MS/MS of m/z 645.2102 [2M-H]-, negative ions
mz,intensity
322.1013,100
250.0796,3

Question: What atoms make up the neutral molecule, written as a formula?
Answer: C15H15F2N3O3
Question: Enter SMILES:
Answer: c1c(C(=O)N(CCC(=O)O)Cc2ccc(F)c(F)c2)cnn1C
Question: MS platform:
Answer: Bruker timsTOF Pro 2
Question: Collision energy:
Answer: 20 eV
Question: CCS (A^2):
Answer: 244.9
